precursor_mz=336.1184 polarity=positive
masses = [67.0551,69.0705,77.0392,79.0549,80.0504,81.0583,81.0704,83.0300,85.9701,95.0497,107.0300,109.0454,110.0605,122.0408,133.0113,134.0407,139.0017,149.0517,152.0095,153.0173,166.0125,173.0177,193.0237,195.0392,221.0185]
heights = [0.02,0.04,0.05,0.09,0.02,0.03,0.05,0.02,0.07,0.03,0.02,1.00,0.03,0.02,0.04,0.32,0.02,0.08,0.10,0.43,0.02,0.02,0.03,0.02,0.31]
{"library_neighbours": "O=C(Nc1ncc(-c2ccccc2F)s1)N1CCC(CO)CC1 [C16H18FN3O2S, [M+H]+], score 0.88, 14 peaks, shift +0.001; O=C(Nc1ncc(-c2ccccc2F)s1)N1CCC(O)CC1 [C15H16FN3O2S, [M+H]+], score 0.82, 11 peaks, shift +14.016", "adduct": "[M+H]+", "candidate_formulas": "C16H18FN3O2S (+2.2 ppm), C10H23ClFN3O4S (+8.8 ppm), C13H20Cl2FN5 (+9.4 ppm); 69 CHNOPSFCl formulas within 10 ppm", "formula": "C16H18FN3O2S", "rdbe": "9", "groups": "alcohol; urea; benzene ring; thiazole; aryl fluoride", "smiles": "CC(C)(O)C1CN(C(=O)Nc2ncc(-c3ccccc3F)s2)C1", "instrument": "Bruker timsTOF Pro 2", "collision_energy": "60 eV", "ccs": "182.7"}
